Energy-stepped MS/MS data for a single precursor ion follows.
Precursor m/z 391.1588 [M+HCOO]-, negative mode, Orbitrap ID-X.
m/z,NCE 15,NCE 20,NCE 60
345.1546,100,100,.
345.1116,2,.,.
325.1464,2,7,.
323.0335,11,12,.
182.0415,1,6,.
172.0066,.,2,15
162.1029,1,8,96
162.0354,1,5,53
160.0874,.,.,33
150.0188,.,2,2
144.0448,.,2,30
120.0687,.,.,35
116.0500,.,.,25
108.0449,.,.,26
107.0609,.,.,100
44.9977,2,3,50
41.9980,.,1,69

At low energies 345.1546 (C18H19F2N4O-) dominates the spectrum; 107.0609 (C6H7N2-) does so at high energies.
Fragments	345.1546 C18H19F2N4O-, 162.1029 C9H12N3-, 160.0874 C9H10N3-, 144.0448 C9H6NO-, 120.0687 C7H8N2-, 116.0500 C8H6N-, 107.0609 C6H7N2-, 41.9980 CNO-
Formula	C18H20F2N4O
Smiles	O=C(NC(c1ccccc1)C(F)F)N1CCn2nc(C3CC3)cc2C1
